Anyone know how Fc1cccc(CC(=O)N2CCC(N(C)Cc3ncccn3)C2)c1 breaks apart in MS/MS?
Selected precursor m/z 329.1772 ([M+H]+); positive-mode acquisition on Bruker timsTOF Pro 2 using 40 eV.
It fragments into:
intense [over 30%]: 109.045 [C7H6F+], 206.098 [C12H13FNO+], 70.065 [C4H8N+], 124.087 [C6H10N3+] | moderate [5 to 30%]: 81.045 [C4H5N2+], 122.072 [C6H8N3+], 99.056, 107.061 [C6H7N2+], 148.087 [C8H10N3+], 123.079, 208.103 [C11H13FN2O+], 108.056 [C5H6N3+], 150.072 [C9H9FN+], 165.114 [C8H13N4+], 176.118 [C10H14N3+], 178.066 [C10H9FNO+]
Collision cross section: 169.9
